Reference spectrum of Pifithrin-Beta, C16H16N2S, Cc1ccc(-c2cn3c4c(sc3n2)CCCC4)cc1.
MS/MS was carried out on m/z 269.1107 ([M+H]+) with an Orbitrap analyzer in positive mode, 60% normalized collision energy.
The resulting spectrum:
- 79.054  69 <C6H7+>
- 105.070  56
- 115.054  21
- 117.057  46
- 117.070  38
- 130.065  33
- 131.073  62
- 132.081  22
- 157.076  79
- 162.037  20 <C9H8NS+>
- 189.048  45
- 214.069  32
- 226.056  36 <C13H10N2S+>
- 227.076  53
- 241.079  1000 <C14H13N2S+>
- 242.100  26
- 254.087  29 <C15H14N2S+>
- 269.111  280 <C16H17N2S+>
